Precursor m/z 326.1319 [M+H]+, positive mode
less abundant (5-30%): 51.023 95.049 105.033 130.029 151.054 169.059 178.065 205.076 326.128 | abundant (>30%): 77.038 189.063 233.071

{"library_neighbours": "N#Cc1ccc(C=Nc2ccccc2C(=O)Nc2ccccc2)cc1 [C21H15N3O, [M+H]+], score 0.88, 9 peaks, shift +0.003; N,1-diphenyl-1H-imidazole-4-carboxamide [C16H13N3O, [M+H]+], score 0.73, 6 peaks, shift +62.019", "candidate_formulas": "C8H17F2N9OS (+0.4 ppm), C18H19N3OS (-0.8 ppm), C9H19F4N3O5 (-4.5 ppm), C11H21F5NO2P (+5.0 ppm); 22 CHNOPSFCl formulas within 5 ppm", "formula": "C18H19N3OS", "diagnostic_ions": "77.038 = phenyl", "smiles": "COc1ccc(NC(=S)NCCc2c[nH]c3ccccc23)cc1", "instrument": "Orbitrap ID-X, MSn scans merged into one pseudo-MS2", "collision_energy": "stepped or merged NCE 20/30/40/60"}
